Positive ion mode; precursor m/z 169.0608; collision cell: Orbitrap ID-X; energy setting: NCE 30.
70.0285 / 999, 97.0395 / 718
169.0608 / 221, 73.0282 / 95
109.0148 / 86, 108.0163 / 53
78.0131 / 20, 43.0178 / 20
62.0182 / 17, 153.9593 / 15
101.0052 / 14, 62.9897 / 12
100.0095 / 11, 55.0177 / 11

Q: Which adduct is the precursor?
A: [M+H]+
Q: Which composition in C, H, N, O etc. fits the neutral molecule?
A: C7H8N2O3
Q: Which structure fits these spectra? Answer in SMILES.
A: O=C(O)CCn1cnccc1=O
